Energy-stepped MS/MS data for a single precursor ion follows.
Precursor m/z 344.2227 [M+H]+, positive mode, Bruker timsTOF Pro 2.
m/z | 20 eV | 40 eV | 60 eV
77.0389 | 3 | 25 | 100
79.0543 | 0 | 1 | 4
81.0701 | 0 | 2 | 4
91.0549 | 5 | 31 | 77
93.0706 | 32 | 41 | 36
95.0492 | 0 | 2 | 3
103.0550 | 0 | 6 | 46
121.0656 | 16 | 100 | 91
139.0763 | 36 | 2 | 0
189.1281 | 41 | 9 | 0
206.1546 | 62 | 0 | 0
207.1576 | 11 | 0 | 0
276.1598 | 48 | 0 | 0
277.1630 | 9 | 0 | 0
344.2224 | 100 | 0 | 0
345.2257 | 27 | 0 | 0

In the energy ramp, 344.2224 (C21H30NO3+) starts as the base peak and 77.0389 (C6H5+) ends as it.
- Which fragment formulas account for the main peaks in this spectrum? 276.1598 C16H22NO3+; 206.1546 C13H20NO+; 189.1281 C13H17O+; 139.0763 C8H11O2+; 121.0656 C8H9O+; 103.0550 C8H7+; 93.0706 C7H9+; 91.0549 C7H7+
- Suggest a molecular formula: C21H29NO3
- Structure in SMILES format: O=C(NCCc1ccc(OC2CCCC2)cc1)C1CC12CCOCC2
